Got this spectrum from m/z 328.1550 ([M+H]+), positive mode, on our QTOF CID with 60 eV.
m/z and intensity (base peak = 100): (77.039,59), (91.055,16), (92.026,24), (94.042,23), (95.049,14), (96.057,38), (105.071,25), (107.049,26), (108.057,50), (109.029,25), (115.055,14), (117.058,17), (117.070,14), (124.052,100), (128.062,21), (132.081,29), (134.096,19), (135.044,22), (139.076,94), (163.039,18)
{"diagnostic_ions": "77.039 = phenyl", "formula": "C19H21NO4", "rdbe": "10", "groups": "carboxylic acid; methoxy; tertiary amine; benzene ring", "name": "2-(3,5-dimethoxyphenyl)-2-(1,2,3,4-tetrahydroisoquinolin-2-yl)acetic acid", "smiles": "COc1cc(OC)cc(C(C(=O)O)N2CCc3ccccc3C2)c1"}
